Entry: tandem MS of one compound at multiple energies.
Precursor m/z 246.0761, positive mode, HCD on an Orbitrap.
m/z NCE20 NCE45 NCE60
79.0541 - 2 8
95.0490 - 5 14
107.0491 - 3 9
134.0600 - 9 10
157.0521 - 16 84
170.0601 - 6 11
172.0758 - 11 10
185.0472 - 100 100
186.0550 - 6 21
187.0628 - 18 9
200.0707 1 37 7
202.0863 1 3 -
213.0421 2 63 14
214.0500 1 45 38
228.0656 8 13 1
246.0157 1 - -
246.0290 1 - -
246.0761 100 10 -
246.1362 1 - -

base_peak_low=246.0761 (C13H12NO4+); base_peak_high=185.0472 (C11H7NO2+)
{"adduct": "[M+H]+", "fragments": "228.0656 C13H10NO3+; 214.0500 C12H8NO3+; 213.0421 C12H7NO3+; 200.0707 C12H10NO2+; 187.0628 C11H9NO2+; 186.0550 C11H8NO2+; 185.0472 C11H7NO2+; 172.0758 C11H10NO+", "formula": "C13H11NO4", "smiles": "COc1ccccc1-n1cc(C(=O)O)ccc1=O"}
